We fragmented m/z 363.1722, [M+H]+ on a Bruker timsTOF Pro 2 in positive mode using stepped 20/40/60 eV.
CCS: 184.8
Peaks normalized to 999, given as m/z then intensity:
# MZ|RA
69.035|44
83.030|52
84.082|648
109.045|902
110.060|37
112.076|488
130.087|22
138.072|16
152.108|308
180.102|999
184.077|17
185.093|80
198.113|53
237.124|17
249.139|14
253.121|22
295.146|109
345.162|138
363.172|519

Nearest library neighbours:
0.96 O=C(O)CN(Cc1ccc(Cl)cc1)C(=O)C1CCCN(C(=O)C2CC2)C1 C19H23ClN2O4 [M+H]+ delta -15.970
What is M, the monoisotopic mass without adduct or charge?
362.1642
What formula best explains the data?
C19H23FN2O4
Annotated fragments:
180.102 C10H14NO2+, 152.108 C9H14NO+, 112.076 C6H10NO+, 109.045 C7H6F+, 84.082 C5H10N+
Key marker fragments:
109.045 = fluorobenzyl, 84.082 = tetrahydropyridinium (piperidine type)
Total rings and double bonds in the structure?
9
Functional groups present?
carboxylic acid; amide; benzene ring; piperidine; aryl fluoride
Write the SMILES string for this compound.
O=C(O)CN(Cc1ccc(F)cc1)C(=O)C1CCCN(C(=O)C2CC2)C1
